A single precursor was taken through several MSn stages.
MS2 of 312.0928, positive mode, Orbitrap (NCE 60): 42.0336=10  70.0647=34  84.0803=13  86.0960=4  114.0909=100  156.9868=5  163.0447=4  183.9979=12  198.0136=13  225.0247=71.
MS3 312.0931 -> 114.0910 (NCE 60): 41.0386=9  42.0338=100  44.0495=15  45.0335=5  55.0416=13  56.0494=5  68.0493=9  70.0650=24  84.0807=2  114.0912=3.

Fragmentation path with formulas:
C14H19ClN3OS+ -(C8H7ClN2S)-> C6H12NO+
ADDUCT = [M+H]+
FORMULA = C14H18ClN3OS
SMILES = Cc1cc(Cl)cc2sc(NCCN3CCOCC3)nc12
